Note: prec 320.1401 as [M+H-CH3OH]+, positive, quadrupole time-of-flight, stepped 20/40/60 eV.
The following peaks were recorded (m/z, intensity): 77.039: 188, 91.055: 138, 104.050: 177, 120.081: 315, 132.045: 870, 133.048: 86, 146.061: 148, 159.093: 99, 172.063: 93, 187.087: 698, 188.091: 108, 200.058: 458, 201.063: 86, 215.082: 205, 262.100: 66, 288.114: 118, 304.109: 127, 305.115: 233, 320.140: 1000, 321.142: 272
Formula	C20H21N3O3
Name	N-[3-(methoxymethyl)phenyl]-3-(2-methoxyphenyl)-1-methyl-1H-pyrazole-4-carboxamide
Smiles	c1cccc(OC)c1-c1nn(C)cc1C(=O)Nc1cccc(COC)c1
